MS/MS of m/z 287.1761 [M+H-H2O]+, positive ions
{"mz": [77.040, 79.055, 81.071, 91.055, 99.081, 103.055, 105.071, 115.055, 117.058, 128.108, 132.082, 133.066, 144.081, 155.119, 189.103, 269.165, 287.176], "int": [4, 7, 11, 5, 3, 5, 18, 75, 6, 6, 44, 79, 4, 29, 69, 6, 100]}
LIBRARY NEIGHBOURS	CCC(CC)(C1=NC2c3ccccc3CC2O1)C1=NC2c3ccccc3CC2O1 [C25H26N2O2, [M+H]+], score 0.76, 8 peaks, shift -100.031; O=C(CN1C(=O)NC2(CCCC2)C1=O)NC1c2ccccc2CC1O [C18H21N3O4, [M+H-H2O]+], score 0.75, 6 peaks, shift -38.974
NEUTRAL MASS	304.1787
FORMULA	C17H24N2O3
FRAGMENTS	189.103 C11H13N2O+, 155.119 C8H15N2O+, 133.066 C9H9O+, 132.082 C9H10N+, 115.055 C9H7+, 105.071 C8H9+, 81.071 C6H9+, 79.055 C6H7+
RDBE	7
SMILES	CC(C)CCC(=O)NCC(=O)NC1c2ccccc2CC1O
NAME	N-{[(2-hydroxy-2,3-dihydro-1H-inden-1-yl)carbamoyl]methyl}-4-methylpentanamide
INSTRUMENT	Bruker timsTOF Pro 2
COLLISION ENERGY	20/40/60 eV combined
CCS	171.1
